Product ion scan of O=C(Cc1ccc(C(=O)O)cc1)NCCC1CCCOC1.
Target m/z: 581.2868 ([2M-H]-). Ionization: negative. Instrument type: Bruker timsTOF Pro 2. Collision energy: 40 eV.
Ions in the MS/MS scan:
mz = 91.055; 246.151; 290.140
height = 0.03; 0.12; 1.00
ann = C7H7-; C15H20NO2-; C16H20NO4-
Ion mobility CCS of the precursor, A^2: 242.9
